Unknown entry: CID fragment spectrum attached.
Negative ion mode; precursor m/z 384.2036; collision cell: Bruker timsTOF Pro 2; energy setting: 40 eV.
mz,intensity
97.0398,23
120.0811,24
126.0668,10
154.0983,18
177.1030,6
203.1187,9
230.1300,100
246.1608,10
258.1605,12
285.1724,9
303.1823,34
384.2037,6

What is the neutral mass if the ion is [M-H]-? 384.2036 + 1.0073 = 385.2109 Da.
51 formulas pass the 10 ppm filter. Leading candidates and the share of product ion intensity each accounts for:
C15H28ClN9O +0.9 ppm, 100%
C20H27N5O3 -1.3 ppm, 100%
C16H31N7S2 +6.9 ppm, 100%
Coverage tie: C20H27N5O3 and C16H31N7S2. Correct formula C20H27N5O3, mass error -1.3 ppm, RDBE 10.
With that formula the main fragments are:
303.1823 C16H23N4O2-, loss of C4H3NO
230.1300 C13H16N3O-, loss of C7H10N2O2
154.0983 C7H12N3O-, loss of C13H14N2O2
120.0811 C8H10N-, loss of C12H16N4O3
97.0398 C4H5N2O-, loss of C16H21N3O2
Note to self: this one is Cc1cc(NC(=O)CN2CCN(CC(=O)Nc3cccc(C)c3C)CC2)on1, C20H27N5O3.
